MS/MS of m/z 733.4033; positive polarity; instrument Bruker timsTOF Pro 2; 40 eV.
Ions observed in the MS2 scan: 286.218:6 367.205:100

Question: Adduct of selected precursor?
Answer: [2M+H]+
Question: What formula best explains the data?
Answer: C19H30N2O3S
Question: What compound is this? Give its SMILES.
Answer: CC(C)(C)C1CCC(CNC(=O)c2cccc(CS(N)(=O)=O)c2)CC1
